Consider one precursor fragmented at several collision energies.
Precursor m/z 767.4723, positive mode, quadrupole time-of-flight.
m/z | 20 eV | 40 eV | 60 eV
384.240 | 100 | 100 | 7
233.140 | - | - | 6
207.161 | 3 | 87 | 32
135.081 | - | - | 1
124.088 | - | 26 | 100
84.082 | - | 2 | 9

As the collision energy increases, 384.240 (C21H30N5O2+) gives way to 124.088 (C6H10N3+) as the dominant ion.
1. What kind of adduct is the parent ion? [2M+H]+
2. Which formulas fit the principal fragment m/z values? 384.240 C21H30N5O2+; 207.161 C11H19N4+; 124.088 C6H10N3+
3. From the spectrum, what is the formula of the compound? C21H29N5O2
4. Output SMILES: CCOc1ccccc1CNC(=O)N1CCCCC1c1nnc2n1CCCC2
